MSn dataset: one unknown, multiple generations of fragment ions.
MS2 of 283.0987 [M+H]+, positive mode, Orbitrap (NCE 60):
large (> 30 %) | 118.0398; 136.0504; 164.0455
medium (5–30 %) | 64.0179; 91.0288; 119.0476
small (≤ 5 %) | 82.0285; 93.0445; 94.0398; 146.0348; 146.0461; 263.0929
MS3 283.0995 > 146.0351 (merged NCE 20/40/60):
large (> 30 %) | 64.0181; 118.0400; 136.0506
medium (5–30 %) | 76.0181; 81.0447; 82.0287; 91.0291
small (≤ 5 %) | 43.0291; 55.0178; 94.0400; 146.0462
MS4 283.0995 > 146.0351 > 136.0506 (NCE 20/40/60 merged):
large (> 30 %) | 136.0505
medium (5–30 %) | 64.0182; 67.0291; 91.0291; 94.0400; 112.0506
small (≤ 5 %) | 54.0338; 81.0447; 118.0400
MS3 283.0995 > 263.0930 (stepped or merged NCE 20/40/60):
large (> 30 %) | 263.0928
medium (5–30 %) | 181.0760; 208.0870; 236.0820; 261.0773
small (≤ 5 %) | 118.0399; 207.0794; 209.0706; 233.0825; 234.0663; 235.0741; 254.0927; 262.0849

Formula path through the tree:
C15H12FN4O+ -(C8H8FN)-> C7H4N3O+
C15H12FN4O+ -(FH)-> C15H11N4O+
Question: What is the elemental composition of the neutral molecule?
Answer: C15H11FN4O
Question: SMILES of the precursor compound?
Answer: O=C(c1ccnc2nc[nH]c12)N1CCc2ccc(F)cc21
